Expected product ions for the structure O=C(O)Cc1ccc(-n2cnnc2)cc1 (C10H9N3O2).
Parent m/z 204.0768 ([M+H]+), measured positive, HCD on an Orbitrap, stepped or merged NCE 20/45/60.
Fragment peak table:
```
204.0772 (100%) (C10H10N3O2+)
186.0665 (5%) (C10H8N3O+)
176.0822 (4%) (C9H10N3O+)
160.0870 (2%) (C9H10N3+)
159.0792 (37%) (C9H9N3+)
158.0713 (6%) (C9H8N3+)
132.0680 (3%)
131.0603 (13%)
130.0650 (2%)
107.0489 (3%) (C7H7O+)
104.0492 (3%)
95.0489 (8%)
90.0462 (16%) (C7H6+)
89.0383 (8%) (C7H5+)
79.0539 (8%) (C6H7+)
66.0461 (2%)
```
